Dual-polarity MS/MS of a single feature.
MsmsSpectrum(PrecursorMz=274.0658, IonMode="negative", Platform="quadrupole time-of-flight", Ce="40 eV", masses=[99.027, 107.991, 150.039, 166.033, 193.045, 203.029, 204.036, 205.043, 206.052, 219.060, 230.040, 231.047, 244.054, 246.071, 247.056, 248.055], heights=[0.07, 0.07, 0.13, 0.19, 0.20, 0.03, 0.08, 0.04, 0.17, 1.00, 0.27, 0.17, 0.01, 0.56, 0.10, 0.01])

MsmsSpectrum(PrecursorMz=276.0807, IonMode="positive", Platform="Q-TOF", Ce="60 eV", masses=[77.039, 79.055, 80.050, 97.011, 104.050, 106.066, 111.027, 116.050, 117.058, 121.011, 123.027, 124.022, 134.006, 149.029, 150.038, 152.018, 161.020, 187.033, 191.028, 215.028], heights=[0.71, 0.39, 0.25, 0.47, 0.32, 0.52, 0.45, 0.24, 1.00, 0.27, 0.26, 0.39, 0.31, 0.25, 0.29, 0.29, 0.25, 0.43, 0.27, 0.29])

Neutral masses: 275.0731 from 274.0658 as [M-H]-, 275.0734 from 276.0807 as [M+H]+.
formula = C13H13N3O2S
fragments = from the [M-H]- precursor, 246.071 C12H12N3OS-, 230.040 C11H8N3OS-, 206.052 C10H10N2OS-, 193.045 C9H9N2OS-
smiles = CC(C)c1csc2nc(Cc3cnoc3)[nH]c(=O)c12
name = 2-[(1,2-oxazol-4-yl)methyl]-5-(propan-2-yl)-3H,4H-thieno[2,3-d]pyrimidin-4-one
